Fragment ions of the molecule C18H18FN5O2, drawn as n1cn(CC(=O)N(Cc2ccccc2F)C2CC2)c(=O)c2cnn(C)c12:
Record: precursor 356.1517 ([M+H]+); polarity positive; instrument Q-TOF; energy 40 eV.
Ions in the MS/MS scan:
108.056	5
109.045	100	C7H6F+
133.050	23	C6H5N4+
135.068	8
136.053	4
151.063	14
163.062	97
164.069	54
191.057	23	C8H7N4O2+
356.154	22	C18H19FN5O2+
